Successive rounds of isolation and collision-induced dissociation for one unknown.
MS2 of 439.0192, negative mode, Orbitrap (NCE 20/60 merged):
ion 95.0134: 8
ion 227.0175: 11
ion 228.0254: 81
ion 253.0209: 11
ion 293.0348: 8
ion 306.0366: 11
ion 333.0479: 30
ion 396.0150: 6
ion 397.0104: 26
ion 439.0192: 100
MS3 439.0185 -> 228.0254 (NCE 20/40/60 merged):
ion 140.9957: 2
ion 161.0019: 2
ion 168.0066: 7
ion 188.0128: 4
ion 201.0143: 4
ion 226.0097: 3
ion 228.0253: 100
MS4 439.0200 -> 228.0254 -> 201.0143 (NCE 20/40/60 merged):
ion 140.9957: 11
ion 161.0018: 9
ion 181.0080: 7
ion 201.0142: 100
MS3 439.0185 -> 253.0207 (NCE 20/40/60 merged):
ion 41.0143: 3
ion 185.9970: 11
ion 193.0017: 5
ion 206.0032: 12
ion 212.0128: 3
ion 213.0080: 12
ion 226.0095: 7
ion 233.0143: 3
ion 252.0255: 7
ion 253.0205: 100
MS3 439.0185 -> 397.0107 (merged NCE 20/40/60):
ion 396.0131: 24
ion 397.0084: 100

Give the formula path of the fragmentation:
C16H9F6N2O4S- -(C8H5NO4S)-> C8H4F6N- -(CHN)-> C7H3F6-
C16H9F6N2O4S- -(C2H2O)-> C14H7F6N2O3S-
{"adduct": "[M-H]-", "formula": "C16H10F6N2O4S", "smiles": "O=C1COc2ccc(S(=O)(=O)Nc3cc(C(F)(F)F)cc(C(F)(F)F)c3)cc2N1"}
